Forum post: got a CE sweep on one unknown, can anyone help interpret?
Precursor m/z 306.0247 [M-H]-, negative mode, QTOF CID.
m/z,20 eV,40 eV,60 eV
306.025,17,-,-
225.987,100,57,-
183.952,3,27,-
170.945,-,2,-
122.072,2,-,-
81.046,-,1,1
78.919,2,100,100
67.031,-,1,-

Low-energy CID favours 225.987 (C9H9BrNO-), whereas high-energy CID favours 78.919 (Br-).
Fragments: 225.987 C9H9BrNO-; 78.919 Br-
Formula: C13H14BrN3O
Smiles: c1(Br)ccc2c(c1)CN(Cc1c[nH]cn1)CCO2
